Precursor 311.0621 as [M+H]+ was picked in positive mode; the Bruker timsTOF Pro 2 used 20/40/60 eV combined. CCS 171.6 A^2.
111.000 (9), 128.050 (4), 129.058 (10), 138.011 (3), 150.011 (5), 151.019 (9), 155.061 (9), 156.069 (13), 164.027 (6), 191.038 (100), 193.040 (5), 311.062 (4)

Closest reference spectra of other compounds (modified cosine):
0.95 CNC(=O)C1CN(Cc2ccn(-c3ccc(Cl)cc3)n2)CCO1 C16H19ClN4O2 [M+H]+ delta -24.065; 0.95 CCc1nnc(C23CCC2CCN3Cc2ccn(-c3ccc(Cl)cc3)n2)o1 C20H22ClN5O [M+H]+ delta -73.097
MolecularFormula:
C14H15ClN2O2S
Compound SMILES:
O=S(=O)(Cc1ccn(-c2ccc(Cl)cc2)n1)CC1CC1
